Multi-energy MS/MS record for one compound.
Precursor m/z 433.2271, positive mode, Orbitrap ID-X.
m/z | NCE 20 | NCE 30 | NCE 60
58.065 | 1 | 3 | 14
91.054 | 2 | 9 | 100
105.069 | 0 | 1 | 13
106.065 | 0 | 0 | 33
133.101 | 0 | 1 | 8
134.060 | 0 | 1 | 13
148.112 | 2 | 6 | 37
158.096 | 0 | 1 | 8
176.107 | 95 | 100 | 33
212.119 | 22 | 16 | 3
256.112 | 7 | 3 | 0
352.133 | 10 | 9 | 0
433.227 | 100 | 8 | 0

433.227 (C22H33N4O3S+) dominates at low energy and 91.054 (C7H7+) at high energy.
{"adduct": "[M+H]+", "fragments": "212.119 C13H14N3+, 176.107 C11H14NO+, 148.112 C10H14N+, 134.060 C8H8NO+, 106.065 C7H8N+, 91.054 C7H7+, 58.065 C3H8N+", "formula": "C22H32N4O3S", "smiles": "Cc1nn(Cc2ccc(C(=O)NC(C)C)cc2)c(C)c1S(=O)(=O)N1CCC(C)CC1", "name": "4-({3,5-DIMETHYL-4-[(4-METHYLPIPERIDIN-1-YL)SULFONYL]-1H-PYRAZOL-1-YL}METHYL)-N-(PROPAN-2-YL)BENZAMIDE"}
